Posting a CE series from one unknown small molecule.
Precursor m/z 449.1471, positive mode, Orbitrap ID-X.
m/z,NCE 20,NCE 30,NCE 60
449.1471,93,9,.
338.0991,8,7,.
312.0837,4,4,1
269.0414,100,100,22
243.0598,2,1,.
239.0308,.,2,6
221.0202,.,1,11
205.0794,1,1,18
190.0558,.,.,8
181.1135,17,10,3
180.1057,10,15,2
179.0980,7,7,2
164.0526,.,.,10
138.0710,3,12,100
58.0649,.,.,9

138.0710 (C8H9FN+) becomes the base peak at high energy, while 269.0414 (C11H13N2O2S2+) holds that role at low energy.
What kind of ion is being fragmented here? [M+H]+. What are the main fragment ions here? 269.0414 C11H13N2O2S2+, 221.0202 C10H9N2S2+, 205.0794 C11H13N2S+, 181.1135 C10H14FN2+, 138.0710 C8H9FN+. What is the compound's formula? C21H25FN4O2S2. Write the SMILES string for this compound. [nH]1nc(-c2c(C)sc(C)c2S(=O)(=O)N2CCN(c3ccccc3F)CC2)c(C)c1C. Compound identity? 1-{[4-(3,4-DIMETHYL-1H-PYRAZOL-5-YL)-2,5-DIMETHYLTHIOPHEN-3-YL]SULFONYL}-4-(2-FLUOROPHENYL)PIPERAZINE.
